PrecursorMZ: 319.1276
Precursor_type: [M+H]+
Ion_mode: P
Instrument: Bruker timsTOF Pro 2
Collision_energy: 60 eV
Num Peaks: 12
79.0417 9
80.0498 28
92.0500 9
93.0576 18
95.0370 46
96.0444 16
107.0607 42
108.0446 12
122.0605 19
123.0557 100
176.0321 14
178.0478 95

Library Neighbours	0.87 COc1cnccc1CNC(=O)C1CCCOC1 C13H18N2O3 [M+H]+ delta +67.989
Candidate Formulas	C14H17F3N2O3 (+3.8 ppm), C12H19F5N2S (+4.4 ppm), C9H18N8O3S (-6.1 ppm); 58 CHNOPSFCl formulas within 10 ppm
Formula	C14H17F3N2O3
Fragments	178.0478 C7H7F3NO+, 123.0557 C6H7N2O+, 95.0370 C5H5NO+
Rdbe	6
Smiles	C1(C(=O)NCc2ccncc2OCC(F)(F)F)CCCOC1
